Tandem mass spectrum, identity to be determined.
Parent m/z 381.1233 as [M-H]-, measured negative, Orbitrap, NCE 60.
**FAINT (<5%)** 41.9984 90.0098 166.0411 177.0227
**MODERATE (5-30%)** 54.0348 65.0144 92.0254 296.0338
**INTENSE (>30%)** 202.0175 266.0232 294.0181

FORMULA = C19H19ClN6O
SMILES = CC(CN(C)C)Oc1nc(Nc2cc3cccc(Cl)c3cn2)cnc1C#N
